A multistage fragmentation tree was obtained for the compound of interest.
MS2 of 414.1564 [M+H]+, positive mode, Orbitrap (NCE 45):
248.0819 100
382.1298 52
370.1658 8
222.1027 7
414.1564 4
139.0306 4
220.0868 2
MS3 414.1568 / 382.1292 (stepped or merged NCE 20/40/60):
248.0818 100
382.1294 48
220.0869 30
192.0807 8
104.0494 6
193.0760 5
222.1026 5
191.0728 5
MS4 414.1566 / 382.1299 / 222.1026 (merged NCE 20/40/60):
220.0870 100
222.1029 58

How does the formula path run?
C23H20N5O3+, minus CH4O gives C22H16N5O2+, minus C8H4N2O2 gives C14H12N3+
formula: C23H19N5O3
smiles: COC(=O)Nc1ccc(NC(=O)c2cn(-c3ccccc3)nc2-c2cccnc2)cc1
